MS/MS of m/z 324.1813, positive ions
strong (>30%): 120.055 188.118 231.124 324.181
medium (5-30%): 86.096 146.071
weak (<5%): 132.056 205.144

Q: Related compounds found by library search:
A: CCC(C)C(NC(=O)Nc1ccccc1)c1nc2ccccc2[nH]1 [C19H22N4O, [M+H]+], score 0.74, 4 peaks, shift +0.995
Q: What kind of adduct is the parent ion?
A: [M+H]+
Q: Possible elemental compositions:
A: C10H22F5N5O (-1.3 ppm), C18H21N5O (-1.8 ppm), C15H27F2NO2S (+3.0 ppm); 11 CHNOPSFCl formulas within 5 ppm
Q: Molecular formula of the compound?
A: C18H21N5O
Q: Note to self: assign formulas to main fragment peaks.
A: 231.124 C12H15N4O+, 188.118 C11H14N3+, 120.055 C6H6N3+
Q: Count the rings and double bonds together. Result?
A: 11
Q: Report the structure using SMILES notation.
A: CC(C)CC(NC(=O)Nc1ccccc1)c1nnc2ccccn12
Q: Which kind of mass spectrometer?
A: Orbitrap ID-X
Q: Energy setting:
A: 30% (normalized)
